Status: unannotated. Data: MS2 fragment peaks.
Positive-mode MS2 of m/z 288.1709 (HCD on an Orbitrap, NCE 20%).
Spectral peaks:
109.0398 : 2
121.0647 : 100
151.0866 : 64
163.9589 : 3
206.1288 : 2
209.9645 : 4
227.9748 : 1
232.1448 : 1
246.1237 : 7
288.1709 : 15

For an [M+H]+ ion, the uncharged species has mass 288.1709 - 1.0073 = 287.1636 Da.
Got 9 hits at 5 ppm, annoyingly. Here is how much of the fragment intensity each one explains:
C7H23FN7O2P +0.5 ppm, 94%
C16H21N3O2 +0.9 ppm, 96%
C13H22FN3O3 -3.1 ppm, 90%
Fragment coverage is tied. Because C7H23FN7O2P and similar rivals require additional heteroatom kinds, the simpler C16H21N3O2 is chosen (+0.9 ppm; RDBE 8).
Sub-formulas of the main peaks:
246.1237 C13H16N3O2+, loss of propene (C3H6)
151.0866 C8H11N2O+, loss of C8H11NO
121.0647 C8H9O+, loss of C8H13N3O; methoxybenzyl
Putative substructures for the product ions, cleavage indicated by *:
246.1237 *n1ncc(C(=O)NCc2ccc(OC)cc2)c1C
151.0866 *C(=O)c1cnn(C(C)C)c1C
121.0647 *Cc1ccc(OC)cc1
All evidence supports C16H21N3O2 with the connectivity COc1ccc(CNC(=O)c2cnn(C(C)C)c2C)cc1.
